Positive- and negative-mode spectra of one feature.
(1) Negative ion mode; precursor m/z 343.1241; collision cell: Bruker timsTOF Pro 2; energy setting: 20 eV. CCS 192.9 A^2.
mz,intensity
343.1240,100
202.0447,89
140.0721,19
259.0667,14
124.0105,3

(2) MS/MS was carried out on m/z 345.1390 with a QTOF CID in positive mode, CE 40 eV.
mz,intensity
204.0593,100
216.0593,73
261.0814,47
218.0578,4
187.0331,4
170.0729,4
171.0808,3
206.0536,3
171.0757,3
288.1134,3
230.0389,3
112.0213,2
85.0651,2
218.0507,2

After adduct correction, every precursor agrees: 344.1314 from 343.1241 as [M-H]-, 344.1317 from 345.1390 as [M+H]+.
1. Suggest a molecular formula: C17H20N4O2S
2. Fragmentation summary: from the [M+H]+ precursor, 261.0814 C12H13N4OS+, 216.0593 C11H10N3S+, 204.0593 C10H10N3S+, 187.0331 C10H7N2S+, 170.0729 C10H8N3+
3. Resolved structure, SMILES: CCC(C)C(=O)NCC(=O)Nc1ccnc(Sc2ccccn2)c1
